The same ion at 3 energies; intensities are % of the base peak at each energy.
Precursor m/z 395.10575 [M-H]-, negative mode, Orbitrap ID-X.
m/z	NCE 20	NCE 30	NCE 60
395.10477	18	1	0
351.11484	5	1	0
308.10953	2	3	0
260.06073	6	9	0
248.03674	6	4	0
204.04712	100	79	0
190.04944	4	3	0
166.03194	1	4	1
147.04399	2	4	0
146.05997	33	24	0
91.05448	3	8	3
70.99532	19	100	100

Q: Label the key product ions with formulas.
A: 146.05997 C9H8NO-
Q: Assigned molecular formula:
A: C21H20N2O4S
Q: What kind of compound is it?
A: Organic acids and derivatives > Carboxylic acids and derivatives > Amino acids, peptides, and analogues
Q: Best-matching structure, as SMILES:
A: COc1cccc(-c2nc(C)c(C(=O)NC(Cc3ccccc3)C(=O)O)s2)c1
Q: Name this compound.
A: EiM08-12838
